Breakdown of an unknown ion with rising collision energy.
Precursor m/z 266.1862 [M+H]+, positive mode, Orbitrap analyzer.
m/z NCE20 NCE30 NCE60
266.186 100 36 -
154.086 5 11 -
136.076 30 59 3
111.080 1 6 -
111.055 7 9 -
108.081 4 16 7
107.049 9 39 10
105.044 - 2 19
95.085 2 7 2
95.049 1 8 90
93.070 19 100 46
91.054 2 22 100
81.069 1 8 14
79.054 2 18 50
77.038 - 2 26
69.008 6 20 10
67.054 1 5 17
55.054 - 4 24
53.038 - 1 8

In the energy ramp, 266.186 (C14H24N3O2+) starts as the base peak and 91.054 (C7H7+) ends as it.
1. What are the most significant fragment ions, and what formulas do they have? 136.076 C8H10NO+, 108.081 C7H10N+, 107.049 C7H7O+, 95.049 C6H7O+, 93.070 C7H9+, 91.054 C7H7+, 81.069 C6H9+, 79.054 C6H7+
2. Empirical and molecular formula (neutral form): C14H23N3O2
3. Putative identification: 2-ethoxy-6-[3-(propan-2-yl)-1,2,4-oxadiazol-5-yl]-6-azaspiro[3.4]octane
4. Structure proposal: C12(CCN(c3nc(C(C)C)no3)C1)CC(OCC)C2
